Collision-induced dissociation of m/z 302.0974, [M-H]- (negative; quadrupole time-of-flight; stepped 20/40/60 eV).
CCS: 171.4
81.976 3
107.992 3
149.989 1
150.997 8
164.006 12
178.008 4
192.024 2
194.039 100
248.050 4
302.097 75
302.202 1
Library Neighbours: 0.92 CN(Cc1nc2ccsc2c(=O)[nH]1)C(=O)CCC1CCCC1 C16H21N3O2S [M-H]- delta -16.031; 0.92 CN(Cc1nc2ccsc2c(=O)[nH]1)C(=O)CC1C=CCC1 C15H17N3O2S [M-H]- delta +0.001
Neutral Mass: 303.1041
Formula: C15H17N3O2S
Precursor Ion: C15H16N3O2S-
Fragments: 248.050 C11H10N3O2S-, 194.039 C8H8N3OS-, 178.008 C7H4N3OS-, 164.006 C7H4N2OS-, 150.997 C6H3N2OS-
Smiles: CN(Cc1nc2ccsc2c(=O)[nH]1)C(=O)C1CC=CCC1
